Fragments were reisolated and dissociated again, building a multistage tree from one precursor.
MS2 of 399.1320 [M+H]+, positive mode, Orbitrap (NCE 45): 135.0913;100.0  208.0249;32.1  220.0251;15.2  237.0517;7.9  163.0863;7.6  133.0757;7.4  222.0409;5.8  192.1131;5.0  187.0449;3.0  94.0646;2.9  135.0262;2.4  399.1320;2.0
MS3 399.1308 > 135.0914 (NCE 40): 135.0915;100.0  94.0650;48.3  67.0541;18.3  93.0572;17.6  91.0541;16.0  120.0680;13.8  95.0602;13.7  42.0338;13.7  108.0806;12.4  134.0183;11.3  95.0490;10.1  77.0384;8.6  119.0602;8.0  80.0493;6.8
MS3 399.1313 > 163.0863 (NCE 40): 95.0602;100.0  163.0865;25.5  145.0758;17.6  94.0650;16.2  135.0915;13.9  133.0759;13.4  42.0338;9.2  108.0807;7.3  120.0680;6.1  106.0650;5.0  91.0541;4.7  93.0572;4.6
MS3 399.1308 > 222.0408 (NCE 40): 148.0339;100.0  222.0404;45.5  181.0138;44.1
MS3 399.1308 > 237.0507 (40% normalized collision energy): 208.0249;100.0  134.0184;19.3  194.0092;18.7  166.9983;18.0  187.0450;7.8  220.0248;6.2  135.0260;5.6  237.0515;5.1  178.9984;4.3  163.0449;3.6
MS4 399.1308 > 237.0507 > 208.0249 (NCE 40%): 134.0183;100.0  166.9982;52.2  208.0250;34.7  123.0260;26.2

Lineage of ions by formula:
C20H23N4OS2+ -(C12H12N2OS2)-> C8H11N2+
C20H23N4OS2+ -(C11H12N2S2)-> C9H11N2O+
C20H23N4OS2+ -(C9H11N3O)-> C11H12NS2+
C20H23N4OS2+ -(C9H10N2O)-> C11H13N2S2+ -(CH3N)-> C10H10NS2+
Formula: C20H22N4OS2
Smiles: Cc1nc(-c2cc3c(s2)CCN(C(=O)C2CCc4cnn(C)c4C2)C3)cs1
